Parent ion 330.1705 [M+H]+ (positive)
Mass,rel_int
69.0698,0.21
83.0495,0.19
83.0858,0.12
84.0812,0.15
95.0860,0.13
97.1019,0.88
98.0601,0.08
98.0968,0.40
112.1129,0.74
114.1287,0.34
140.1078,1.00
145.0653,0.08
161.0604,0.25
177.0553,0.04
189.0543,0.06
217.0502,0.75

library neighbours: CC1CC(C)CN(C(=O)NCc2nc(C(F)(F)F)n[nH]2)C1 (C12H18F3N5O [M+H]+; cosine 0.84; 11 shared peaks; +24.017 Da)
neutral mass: 329.1627
formula: C19H23NO4
precursor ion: C19H24NO4+
fragments: 217.0502 C12H9O4+, 161.0604 C10H9O2+, 140.1078 C8H14NO+, 114.1287 C7H16N+, 112.1129 C7H14N+, 98.0968 C6H12N+, 97.1019 C7H13+, 69.0698 C5H9+
smiles: COc1ccc2c(CC(=O)N3CC(C)CC(C)C3)cc(=O)oc2c1
instrument: Bruker timsTOF Pro 2
collision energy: 40 eV
ccs: 183.2
